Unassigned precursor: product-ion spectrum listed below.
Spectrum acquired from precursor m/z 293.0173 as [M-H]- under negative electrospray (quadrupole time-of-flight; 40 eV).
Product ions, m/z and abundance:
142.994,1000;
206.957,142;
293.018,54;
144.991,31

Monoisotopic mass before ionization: 294.0241
Precursor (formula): C10H11ClFN2O3S-
Fragment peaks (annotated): 206.957 C6H3ClFNO2S-
Which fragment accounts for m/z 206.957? C6H3ClFNO2S-
Fragment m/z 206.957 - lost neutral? C4H8NO
Q: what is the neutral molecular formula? C10H12ClFN2O3S
From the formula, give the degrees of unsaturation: 5
Substructures: aniline nitrogen, sulfonamide, benzene ring, morpholine, aryl fluoride, aryl chloride
Name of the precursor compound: N-(3-chloro-4-fluorophenyl)morpholine-4-sulfonamide
Give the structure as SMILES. O=S(=O)(Nc1ccc(F)c(Cl)c1)N1CCOCC1
